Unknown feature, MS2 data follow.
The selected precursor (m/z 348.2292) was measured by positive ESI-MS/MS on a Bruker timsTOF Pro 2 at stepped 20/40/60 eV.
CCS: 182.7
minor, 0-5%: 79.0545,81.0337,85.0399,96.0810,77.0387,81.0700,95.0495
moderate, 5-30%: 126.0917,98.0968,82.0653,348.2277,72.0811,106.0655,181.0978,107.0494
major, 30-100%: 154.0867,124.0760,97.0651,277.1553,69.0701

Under [M+H]+, neutral M equals 348.2292 - 1.0073 = 347.2219 Da.
Candidate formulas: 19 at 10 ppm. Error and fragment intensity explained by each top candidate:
C16H30FN3O4 -0.3 ppm, 84%
C19H29N3O3 +3.0 ppm, 100%
C13H30N7O2P +5.9 ppm, 90%
C12H26FN9O2 +7.4 ppm, 90%
Fragment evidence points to C19H29N3O3; deviation +3.0 ppm, 7 rings plus double bonds.
Peak-by-peak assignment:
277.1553 C15H21N2O3+, loss of pyrrolidine (C4H9N)
154.0867 C8H12NO2+, loss of C11H18N2O
126.0917 C7H12NO+, loss of C12H18N2O2
124.0760 C7H10NO+, loss of C12H20N2O2
98.0968 C6H12N+, loss of C13H18N2O3
97.0651 C6H9O+, loss of C13H21N3O2
69.0701 C5H9+, loss of C14H21N3O3
The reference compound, Cc1ccc(C(CNC(=O)CNC(=O)C2CCCC2)N2CCCC2)o1, has the formula C19H29N3O3.
